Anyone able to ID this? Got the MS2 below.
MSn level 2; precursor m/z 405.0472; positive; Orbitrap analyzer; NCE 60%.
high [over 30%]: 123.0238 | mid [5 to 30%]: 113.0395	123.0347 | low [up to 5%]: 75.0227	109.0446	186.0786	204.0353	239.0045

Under [M+H]+, neutral M equals 405.0472 - 1.0073 = 404.0399 Da.
formula_candidates=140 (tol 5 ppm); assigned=C19H14ClFN2O3S; error=+0.4 ppm; rdbe=13
Fragment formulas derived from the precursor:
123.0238 C7H4FO+, loss of C12H11ClN2O2S
109.0446 C7H6F+, loss of C12H9ClN2O3S; fluorobenzyl
Structural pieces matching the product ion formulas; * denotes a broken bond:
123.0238 *C(=O)c1ccc(F)cc1
Hence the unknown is n1ccn(-c2ccc(OC)c(Cl)c2)c(=O)c1SCC(=O)c1ccc(F)cc1, corresponding to C19H14ClFN2O3S.
